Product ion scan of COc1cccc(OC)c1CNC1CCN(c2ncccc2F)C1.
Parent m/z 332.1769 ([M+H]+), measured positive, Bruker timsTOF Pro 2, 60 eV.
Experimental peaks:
strong (>30%): 91.055 [C7H7+]
medium (5-30%): 125.050 [C6H6FN2+] 122.082 [C7H10N2+] 103.054 [C8H7+] 77.039 [C6H5+]
weak (<5%): 160.053 137.106 106.043 106.040 105.036 105.034 [C7H5O+] 103.056 93.070 [C7H9+]
CCS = 173.3
